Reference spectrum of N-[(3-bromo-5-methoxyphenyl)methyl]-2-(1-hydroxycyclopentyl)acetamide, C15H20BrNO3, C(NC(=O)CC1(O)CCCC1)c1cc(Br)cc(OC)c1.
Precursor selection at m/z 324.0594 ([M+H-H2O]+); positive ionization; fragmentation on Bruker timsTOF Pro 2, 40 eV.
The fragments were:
peak, MZ, intensity, ion
1, 90.0464, 38, C7H6+
2, 105.0700, 155, C8H9+
3, 152.1060, 51, C9H14NO+
4, 155.0007, 20, 
5, 168.9648, 283, C7H6Br+
6, 198.9766, 999, C8H8BrO+
CCS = 178.9
